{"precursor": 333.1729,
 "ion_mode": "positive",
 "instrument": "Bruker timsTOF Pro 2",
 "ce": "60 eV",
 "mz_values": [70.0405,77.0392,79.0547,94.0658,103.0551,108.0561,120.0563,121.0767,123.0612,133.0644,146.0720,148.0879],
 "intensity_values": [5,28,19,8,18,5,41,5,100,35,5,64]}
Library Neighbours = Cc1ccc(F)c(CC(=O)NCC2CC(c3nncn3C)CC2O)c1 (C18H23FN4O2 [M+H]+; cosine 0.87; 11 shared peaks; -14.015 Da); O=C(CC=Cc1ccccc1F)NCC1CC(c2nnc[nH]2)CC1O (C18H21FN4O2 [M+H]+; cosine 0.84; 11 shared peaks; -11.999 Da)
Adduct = [M+H]+
Candidate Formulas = C11H27Cl2FN6 (-0.6 ppm), C17H21FN4O2 (+2.3 ppm), C17H29FOS2 (+3.7 ppm); 42 CHNOPSFCl formulas within 10 ppm
Formula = C17H21FN4O2
Rdbe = 9
Smiles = Cc1ccc(F)c(CC(=O)NCC2CC(c3nnc[nH]3)CC2O)c1
Name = 2-(2-fluoro-5-methylphenyl)-N-{[(1R,2R)-2-hydroxy-4-(4H-1,2,4-triazol-3-yl)cyclopentyl]methyl}acetamide
